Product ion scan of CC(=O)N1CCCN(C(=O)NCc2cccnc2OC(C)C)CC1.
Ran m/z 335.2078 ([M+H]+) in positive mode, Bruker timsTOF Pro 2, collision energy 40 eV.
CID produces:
80.049   7
100.076   34
101.107   17
108.045   100
127.087   18
143.118   30
151.051   5
169.098   4
